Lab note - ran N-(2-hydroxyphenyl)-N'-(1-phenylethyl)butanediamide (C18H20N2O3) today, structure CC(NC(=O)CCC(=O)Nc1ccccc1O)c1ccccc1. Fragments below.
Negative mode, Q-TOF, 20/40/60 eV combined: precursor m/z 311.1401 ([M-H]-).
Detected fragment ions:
[107.0380, 14]; [108.0456, 100]; [190.0509, 3]; [202.0871, 6]; [293.1300, 4]; [311.1416, 7]
CCS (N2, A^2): 173.5
